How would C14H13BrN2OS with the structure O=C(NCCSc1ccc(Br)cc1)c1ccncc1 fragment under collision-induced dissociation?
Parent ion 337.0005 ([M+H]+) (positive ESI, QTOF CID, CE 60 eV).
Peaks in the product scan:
strong (>30%): 79.0419 [C5H5N+] 93.0576
medium (5-30%): 80.0498 [C5H6N+] 92.0496 106.0656 108.0037 [C6H4S+] 121.0769 [C7H9N2+] 123.0554 [C6H7N2O+]
weak (<5%): 67.0421 78.0340 [C5H4N+] 105.0444 [C6H5N2+] 186.9208 [C6H4BrS+]
Ion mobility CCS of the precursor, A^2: 164.0
